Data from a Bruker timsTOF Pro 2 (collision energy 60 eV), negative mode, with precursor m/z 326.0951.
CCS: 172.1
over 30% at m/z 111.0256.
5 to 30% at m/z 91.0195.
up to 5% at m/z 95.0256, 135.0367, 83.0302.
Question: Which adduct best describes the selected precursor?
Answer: [M-H]-
Question: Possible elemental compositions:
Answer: C10H20ClFN5O2P (-1.0 ppm), C17H14FN3O3 (+1.4 ppm), C13H23Cl2NO4 (+6.0 ppm), C17H14F5N (-6.9 ppm); 58 CHNOPSFCl formulas within 10 ppm
Question: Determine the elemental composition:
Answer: C17H14FN3O3
Question: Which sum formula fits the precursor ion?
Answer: C17H13FN3O3-
Question: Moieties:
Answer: amide, benzene ring, aryl fluoride
Question: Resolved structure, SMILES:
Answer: CC(Oc1ccc(F)cc1)C(=O)Nc1nonc1-c1ccccc1
Question: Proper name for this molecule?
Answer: 2-(4-fluorophenoxy)-N-(4-phenyl-1,2,5-oxadiazol-3-yl)propanamide
